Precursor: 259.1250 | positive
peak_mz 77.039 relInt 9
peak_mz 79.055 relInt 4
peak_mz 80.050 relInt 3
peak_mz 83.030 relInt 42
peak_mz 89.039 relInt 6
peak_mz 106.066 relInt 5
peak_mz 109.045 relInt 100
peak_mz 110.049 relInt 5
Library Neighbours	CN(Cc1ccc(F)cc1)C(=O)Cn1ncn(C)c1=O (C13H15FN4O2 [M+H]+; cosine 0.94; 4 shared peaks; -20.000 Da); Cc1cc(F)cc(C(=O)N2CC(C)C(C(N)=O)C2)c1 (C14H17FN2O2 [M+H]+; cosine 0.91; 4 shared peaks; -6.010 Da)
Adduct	[M+H]+
Neutral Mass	258.1168
Formula	C15H15FN2O
Fragments	109.045 C7H6F+
Smiles	O=C(NCc1ccccc1F)c1[nH]ccc1C1CC1
Name	3-cyclopropyl-N-[(2-fluorophenyl)methyl]-1H-pyrrole-2-carboxamide
Instrument	Bruker timsTOF Pro 2
Collision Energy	60 eV
Ccs	155.5
